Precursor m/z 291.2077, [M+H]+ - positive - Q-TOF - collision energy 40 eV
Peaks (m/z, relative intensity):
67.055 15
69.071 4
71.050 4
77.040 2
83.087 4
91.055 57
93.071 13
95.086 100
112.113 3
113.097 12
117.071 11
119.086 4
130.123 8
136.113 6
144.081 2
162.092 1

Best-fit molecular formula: C17H26N2O2
Best-matching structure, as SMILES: CC1CC(CNC(=O)NCCCc2ccccc2)CCO1
